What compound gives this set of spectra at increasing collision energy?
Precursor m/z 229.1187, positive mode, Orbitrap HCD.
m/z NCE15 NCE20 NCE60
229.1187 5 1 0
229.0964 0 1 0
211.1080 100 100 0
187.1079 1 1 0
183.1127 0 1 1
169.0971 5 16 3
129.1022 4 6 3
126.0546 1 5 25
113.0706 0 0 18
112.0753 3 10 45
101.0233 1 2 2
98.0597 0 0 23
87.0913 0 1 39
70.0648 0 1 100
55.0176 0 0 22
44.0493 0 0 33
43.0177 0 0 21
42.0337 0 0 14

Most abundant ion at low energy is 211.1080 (C10H15N2O3+); at high energy it is 70.0648 (C4H8N+).
Which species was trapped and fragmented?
[M+H]+
Main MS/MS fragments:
211.1080 C10H15N2O3+, 169.0971 C8H13N2O2+, 126.0546 C6H8NO2+, 113.0706 C5H9N2O+, 112.0753 C6H10NO+, 98.0597 C5H8NO+, 87.0913 C4H11N2+, 70.0648 C4H8N+
Which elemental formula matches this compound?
C10H16N2O4
Structure, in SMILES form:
CC(=O)N1CCN(C(=O)CCC(=O)O)CC1
